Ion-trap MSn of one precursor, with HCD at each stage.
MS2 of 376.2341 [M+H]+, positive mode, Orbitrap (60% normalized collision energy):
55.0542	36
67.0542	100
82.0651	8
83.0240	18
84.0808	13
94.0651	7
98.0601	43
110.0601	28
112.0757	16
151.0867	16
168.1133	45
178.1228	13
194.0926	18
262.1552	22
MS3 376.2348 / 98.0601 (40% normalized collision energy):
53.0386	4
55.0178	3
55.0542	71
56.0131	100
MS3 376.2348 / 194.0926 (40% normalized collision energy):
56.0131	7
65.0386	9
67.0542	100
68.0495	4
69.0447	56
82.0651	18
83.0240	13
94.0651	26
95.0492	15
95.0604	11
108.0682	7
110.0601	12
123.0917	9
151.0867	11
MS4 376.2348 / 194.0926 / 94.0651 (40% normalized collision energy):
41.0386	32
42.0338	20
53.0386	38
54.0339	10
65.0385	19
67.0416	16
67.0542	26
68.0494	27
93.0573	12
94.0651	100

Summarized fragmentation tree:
C19H30N5O3+, minus C14H22N4O2 gives C5H8NO+
C19H30N5O3+, minus C10H18N2O gives C9H12N3O2+, minus C3H4N2O2 gives C6H8N+
Q: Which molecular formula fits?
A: C19H29N5O3
Q: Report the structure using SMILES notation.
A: Cc1noc(C2CCN(C(=O)C3CCN(C(=O)N4CCCC4)CC3)CC2)n1
